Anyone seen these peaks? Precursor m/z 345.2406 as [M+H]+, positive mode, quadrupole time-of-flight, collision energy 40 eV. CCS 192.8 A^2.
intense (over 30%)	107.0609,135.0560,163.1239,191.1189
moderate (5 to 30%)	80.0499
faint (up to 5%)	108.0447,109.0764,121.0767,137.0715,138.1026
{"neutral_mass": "344.2325", "formula": "C18H28N6O", "fragments": "191.1189 C11H15N2O+, 163.1239 C10H15N2+, 135.0560 C7H7N2O+, 107.0609 C6H7N2+", "smiles": "CC(C)Cn1ncc(C(=O)NCc2n[nH]c(C(C)(C)C)n2)c1C1CC1"}
